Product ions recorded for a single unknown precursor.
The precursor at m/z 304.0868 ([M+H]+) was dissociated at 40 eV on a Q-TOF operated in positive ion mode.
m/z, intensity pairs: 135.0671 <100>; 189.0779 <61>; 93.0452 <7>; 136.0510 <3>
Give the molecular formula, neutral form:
C13H13N5O2S
Best-matching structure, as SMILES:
Cc1cnc(-c2noc(CCn3c(C)csc3=O)n2)nc1
